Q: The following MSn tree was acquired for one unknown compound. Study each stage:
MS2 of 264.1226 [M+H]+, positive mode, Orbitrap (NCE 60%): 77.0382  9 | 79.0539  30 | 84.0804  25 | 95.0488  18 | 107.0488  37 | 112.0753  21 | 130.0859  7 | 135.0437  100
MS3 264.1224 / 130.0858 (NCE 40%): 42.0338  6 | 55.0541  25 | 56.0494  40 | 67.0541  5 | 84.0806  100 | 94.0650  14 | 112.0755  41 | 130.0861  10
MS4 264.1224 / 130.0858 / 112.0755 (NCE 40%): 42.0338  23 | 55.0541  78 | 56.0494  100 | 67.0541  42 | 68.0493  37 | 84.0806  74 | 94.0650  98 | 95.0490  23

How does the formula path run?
C14H18NO4+, minus C8H6O2 gives C6H12NO2+, minus H2O gives C6H10NO+
{"formula": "C14H17NO4", "name": "1-(2-hydroxy-5-methylbenzoyl)piperidine-4-carboxylic acid", "smiles": "Cc1ccc(O)c(C(=O)N2CCC(C(=O)O)CC2)c1"}
